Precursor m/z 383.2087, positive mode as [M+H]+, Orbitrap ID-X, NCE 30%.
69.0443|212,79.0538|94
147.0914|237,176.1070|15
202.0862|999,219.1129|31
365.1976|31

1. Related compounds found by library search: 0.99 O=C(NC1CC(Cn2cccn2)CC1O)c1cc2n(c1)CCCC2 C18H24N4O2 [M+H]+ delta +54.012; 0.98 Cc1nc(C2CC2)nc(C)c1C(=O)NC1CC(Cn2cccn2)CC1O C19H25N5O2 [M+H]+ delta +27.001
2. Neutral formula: C21H26N4O3
3. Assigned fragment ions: 219.1129 C12H15N2O2+; 202.0862 C12H12NO2+; 147.0914 C9H11N2+; 79.0538 C6H7+; 69.0443 C3H5N2+
4. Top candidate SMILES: COCCn1ccc2c(C(=O)NC3CC(Cn4cccn4)CC3O)cccc21
